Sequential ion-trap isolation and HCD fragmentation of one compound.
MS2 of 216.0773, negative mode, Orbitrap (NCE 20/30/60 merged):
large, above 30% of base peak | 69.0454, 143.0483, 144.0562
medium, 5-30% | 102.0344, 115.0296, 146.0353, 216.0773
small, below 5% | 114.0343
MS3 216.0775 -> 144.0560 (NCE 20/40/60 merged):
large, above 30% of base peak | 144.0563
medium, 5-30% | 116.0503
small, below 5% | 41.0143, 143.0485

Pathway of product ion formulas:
C11H10N3O2- -(C3H4O2)-> C8H6N3-
{"adduct": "[M-H]-", "formula": "C11H11N3O2", "smiles": "c1cc(C(=O)O)ccc1-c1nncn1CC"}
